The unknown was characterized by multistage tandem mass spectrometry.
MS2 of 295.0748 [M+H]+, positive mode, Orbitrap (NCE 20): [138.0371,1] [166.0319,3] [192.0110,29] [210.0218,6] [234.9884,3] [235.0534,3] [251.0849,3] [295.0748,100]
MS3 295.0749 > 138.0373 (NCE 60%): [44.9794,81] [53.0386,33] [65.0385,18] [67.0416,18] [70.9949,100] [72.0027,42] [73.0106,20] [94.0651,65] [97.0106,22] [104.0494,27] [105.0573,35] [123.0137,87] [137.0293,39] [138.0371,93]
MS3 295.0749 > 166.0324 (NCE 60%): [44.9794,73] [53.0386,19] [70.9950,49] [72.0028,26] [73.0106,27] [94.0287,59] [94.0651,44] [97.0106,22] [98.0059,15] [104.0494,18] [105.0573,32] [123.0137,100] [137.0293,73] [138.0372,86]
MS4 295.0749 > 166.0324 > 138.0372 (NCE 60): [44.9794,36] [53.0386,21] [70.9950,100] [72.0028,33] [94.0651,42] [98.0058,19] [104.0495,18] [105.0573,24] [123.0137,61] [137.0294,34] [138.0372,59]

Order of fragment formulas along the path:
C13H15N2O4S+ -(C6H7NO4)-> C7H8NS+
C13H15N2O4S+ -(C5H7NO3)-> C8H8NOS+ -(CO)-> C7H8NS+
FORMULA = C13H14N2O4S
SMILES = Cc1sc(-c2ccco2)nc1C(=O)N(C)C(C)C(=O)O
